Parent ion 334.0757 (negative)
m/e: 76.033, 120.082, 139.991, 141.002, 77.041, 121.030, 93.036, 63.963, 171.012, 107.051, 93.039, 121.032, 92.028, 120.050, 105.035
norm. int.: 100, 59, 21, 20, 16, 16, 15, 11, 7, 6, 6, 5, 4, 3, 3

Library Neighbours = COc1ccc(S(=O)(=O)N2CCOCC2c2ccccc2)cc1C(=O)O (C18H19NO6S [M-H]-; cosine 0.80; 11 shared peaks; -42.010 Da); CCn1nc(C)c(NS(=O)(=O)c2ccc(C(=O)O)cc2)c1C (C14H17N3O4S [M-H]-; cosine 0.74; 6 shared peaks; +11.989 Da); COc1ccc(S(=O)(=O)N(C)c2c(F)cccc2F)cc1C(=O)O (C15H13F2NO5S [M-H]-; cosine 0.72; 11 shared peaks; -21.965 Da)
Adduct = [M-H]-
Neutral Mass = 335.0827
Candidate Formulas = C16H17NO5S (+0.7 ppm), C9H17N7O3S2 (-1.4 ppm), C17H10FN5O2 (+3.4 ppm); 78 CHNOPSFCl formulas within 10 ppm
Formula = C16H17NO5S
Fragments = 171.012 C7H7O3S-, 141.002 C6H5O2S-, 121.030 C7H5O2-, 120.082 C8H10N-, 93.036 C6H5O-, 77.041 C6H5-, 76.033 C6H4-, 63.963 O2S-
Rdbe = 9
Smiles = COc1ccc(S(=O)(=O)N(C)c2cccc(C)c2)cc1C(=O)O
Instrument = Bruker timsTOF Pro 2
Collision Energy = 60 eV
Ccs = 173.9
